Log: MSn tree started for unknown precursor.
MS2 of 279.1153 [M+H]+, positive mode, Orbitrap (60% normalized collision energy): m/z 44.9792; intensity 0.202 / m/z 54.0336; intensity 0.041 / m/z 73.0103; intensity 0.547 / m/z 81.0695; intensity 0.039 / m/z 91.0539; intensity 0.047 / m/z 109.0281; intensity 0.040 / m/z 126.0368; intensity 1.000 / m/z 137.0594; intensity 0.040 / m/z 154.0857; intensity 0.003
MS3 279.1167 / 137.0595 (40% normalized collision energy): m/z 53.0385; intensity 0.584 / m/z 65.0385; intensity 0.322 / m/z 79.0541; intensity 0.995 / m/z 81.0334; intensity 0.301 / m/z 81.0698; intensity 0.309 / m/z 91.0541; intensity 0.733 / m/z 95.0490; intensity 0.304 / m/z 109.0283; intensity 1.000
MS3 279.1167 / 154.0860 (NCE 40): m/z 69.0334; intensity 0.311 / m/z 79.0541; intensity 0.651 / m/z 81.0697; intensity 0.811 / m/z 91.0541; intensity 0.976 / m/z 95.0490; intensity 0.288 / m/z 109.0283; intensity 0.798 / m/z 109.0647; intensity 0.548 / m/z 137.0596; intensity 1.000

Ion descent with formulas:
C14H19N2O2S+, minus C6H10N2S gives C8H9O2+
C14H19N2O2S+, minus C6H7NS gives C8H12NO2+
FORMULA	C14H18N2O2S
SMILES	Cc1csc(C(C)NC(=O)c2occc2C(C)C)n1
